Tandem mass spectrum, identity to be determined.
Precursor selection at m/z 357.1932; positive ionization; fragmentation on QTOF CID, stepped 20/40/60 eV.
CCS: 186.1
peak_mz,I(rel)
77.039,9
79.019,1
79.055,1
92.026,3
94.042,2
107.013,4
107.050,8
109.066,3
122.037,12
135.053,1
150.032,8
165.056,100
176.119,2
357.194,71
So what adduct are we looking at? [M+H]+. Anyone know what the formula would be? C19H24N4O3. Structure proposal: C1CCn2c1nnc2C1CCCN(C(=O)c2cc(OC)ccc2OC)C1.
